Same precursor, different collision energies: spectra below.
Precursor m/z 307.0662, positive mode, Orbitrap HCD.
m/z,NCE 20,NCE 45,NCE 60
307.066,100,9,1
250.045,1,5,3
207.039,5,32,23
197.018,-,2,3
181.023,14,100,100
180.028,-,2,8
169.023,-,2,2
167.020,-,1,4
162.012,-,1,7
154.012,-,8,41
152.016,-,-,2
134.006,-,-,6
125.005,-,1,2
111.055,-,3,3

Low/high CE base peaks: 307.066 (C13H12FN4O2S+) / 181.023 (C8H6FN2S+).
Give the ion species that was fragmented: [M+H]+. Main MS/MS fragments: 207.039 C10H8FN2S+; 181.023 C8H6FN2S+; 154.012 C7H5FNS+. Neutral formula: C13H11FN4O2S. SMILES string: O=C1CNC(=O)N1C1CN(c2nc3c(F)cccc3s2)C1. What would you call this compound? 3-[1-(4-Fluoro-1,3-benzothiazol-2-yl)azetidin-3-yl]imidazolidine-2,4-dione.
